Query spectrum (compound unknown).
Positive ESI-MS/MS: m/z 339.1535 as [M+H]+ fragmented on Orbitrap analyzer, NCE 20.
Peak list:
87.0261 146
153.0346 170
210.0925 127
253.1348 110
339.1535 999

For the [M+H]+ case the neutral comes to 339.1535 - 1.0073 = 338.1462 Da.
Taking C17H23FN2O2S from the 24 candidates at 5 ppm (-0.6 ppm error, RDBE 7).
Taking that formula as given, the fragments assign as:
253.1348 C13H18FN2O2+, loss of C4H6S
210.0925 C11H13FNO2+, loss of C6H11NS
153.0346 C8H6FO2+, loss of C9H18N2S
87.0261 C4H7S+, loss of C13H17FN2O2
Suggested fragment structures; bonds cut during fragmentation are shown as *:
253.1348 *N1CCCN(C(=O)c2ccc(OC)c(F)c2)CC1
153.0346 *C(=O)c1ccc(OC)c(F)c1
87.0261 *C1CCSC1
The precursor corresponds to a C17H23FN2O2S species with structure COc1ccc(C(=O)N2CCCN(C3CCSC3)CC2)cc1F.
